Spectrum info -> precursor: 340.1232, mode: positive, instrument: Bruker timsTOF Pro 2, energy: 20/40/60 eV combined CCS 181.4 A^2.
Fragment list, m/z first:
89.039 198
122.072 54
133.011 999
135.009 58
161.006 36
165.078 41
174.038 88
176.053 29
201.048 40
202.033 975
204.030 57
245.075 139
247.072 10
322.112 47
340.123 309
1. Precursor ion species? [M+H]+
2. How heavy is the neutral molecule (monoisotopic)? 339.1154
3. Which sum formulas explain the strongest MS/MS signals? 245.075 C13H13N2OS+, 202.033 C11H8NOS+, 174.038 C10H8NS+
4. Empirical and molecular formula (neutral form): C17H17N5OS
5. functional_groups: amide; aniline nitrogen; benzene ring; thiazole; pyrimidine
6. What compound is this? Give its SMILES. Cc1nc(-c2ccccc2)c(C(=O)NCCNc2ncccn2)s1
